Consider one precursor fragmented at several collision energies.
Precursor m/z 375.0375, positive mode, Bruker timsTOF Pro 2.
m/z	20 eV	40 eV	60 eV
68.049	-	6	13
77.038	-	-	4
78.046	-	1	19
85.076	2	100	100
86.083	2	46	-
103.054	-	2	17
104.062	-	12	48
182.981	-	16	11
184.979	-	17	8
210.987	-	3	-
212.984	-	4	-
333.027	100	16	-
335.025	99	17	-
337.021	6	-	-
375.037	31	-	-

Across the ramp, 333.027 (C12H18BrN2O2S+) is the base peak at the low end and 85.076 (C4H9N2+) at the high end.
In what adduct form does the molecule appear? [M+H]+
Fragment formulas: 333.027 C12H18BrN2O2S+, 182.981 C8H8Br+, 104.062 C8H8+, 103.054 C8H7+, 86.083 C4H10N2+, 85.076 C4H9N2+, 68.049 C4H6N+
Molecular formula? C14H19BrN2O3S
Inferred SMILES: CC(=O)N1CCN(S(=O)(=O)c2cc(C)c(C)cc2Br)CC1
